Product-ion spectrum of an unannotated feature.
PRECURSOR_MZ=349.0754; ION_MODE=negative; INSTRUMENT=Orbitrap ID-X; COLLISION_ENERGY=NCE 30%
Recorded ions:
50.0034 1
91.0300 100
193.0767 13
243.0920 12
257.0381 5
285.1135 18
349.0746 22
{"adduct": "[M-H]-", "formula": "C18H14N4O2S", "groups": "aniline nitrogen, nitrile, sulfonamide, benzene ring, pyridine", "smiles": "N#Cc1ccc(-c2ccc(S(=O)(=O)Nc3cccc(N)n3)cc2)cc1"}
